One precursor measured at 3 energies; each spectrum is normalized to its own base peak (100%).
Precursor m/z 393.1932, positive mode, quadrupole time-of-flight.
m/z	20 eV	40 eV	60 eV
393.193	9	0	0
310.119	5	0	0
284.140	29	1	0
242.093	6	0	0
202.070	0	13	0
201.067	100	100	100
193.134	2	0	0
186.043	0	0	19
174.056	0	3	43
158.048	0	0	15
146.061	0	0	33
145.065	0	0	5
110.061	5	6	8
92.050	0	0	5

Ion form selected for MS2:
[M+H]+
Which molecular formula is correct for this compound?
C22H24N4O3
Identify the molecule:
2-({1-[3-(4-methoxyphenyl)-1H-pyrazole-4-carbonyl]piperidin-4-yl}oxy)-5-methylpyridine
Annotated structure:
COc1ccc(-c2n[nH]cc2C(=O)N2CCC(Oc3ccc(C)cn3)CC2)cc1
